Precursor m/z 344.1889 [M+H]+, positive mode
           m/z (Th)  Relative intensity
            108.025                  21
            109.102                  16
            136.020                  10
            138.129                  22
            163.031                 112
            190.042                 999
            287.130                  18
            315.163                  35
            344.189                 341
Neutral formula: C18H22FN5O. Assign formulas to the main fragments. 315.163 C17H20FN4O+, 190.042 C9H5FN3O+. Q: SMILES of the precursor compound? O=C(c1ccc(-n2cncn2)c(F)c1)N1CCC2(CCNCC2)CC1. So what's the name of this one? 3-[3-fluoro-4-(1H-1,2,4-triazol-1-yl)benzoyl]-3,9-diazaspiro[5.5]undecane. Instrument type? Bruker timsTOF Pro 2. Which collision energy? 40 eV. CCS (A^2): 219.6.
